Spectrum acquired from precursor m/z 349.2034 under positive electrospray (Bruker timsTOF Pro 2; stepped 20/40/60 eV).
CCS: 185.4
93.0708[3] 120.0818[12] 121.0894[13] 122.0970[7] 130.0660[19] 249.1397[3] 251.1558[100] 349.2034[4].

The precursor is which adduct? [M+H]+. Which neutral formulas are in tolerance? C9H27F2N8O2P (-0.4 ppm), C10H27ClF2N8O (-0.9 ppm), C20H29ClN2O (-2.1 ppm), C21H24N4O (+3.2 ppm), C16H30FN2O3P (-4.8 ppm); 33 CHNOPSFCl formulas within 10 ppm. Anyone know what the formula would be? C21H24N4O. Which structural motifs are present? tertiary amine, benzene ring, pyridine. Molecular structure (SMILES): CCc1nnc(C2Cc3ccccc3CN2Cc2cc(C)cc(C)n2)o1.
